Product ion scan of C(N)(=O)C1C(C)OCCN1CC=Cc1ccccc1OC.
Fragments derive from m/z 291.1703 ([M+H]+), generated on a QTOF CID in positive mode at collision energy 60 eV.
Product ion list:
91.055 100 = C7H7+
103.055 20 = C8H7+
104.062 26 = C8H8+
107.049 29 = C7H7O+
115.054 76 = C9H7+
116.062 15 = C9H8+
131.050 52 = C9H7O+
132.056 31 = C9H8O+
CCS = 242.3
